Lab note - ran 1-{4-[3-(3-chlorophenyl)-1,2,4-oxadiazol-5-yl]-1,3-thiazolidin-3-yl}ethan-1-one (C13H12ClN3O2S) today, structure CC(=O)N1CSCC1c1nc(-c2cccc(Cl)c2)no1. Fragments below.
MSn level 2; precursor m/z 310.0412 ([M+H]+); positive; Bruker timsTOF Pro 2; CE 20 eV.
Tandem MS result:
>30%: [88.022 [C3H6NS+]]
5-30%: [130.033 [C5H8NOS+]	153.023 [C7H6ClN2+]	181.017 [C8H6ClN2O+]	268.031 [C11H11ClN3OS+]	310.041 [C13H13ClN3O2S+]]
<5%: [158.027	165.022 [C8H6ClN2+]]
